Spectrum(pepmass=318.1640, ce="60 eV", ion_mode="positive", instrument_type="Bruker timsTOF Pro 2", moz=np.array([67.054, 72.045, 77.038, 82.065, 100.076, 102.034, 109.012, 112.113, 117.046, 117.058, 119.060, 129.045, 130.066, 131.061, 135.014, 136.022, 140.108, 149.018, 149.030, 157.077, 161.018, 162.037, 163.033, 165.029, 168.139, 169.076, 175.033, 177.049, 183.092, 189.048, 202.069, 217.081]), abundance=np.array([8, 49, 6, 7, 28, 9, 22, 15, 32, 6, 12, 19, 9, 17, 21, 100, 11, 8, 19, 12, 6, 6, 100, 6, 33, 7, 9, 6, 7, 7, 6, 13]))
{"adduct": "[M+H]+", "precursor_ion": "C17H24N3OS+", "formula": "C17H23N3OS", "groups": "amide, aniline nitrogen, benzene ring, piperidine", "smiles": "CCN(CC)C(=O)C1CCN(c2snc3ccccc23)CC1"}
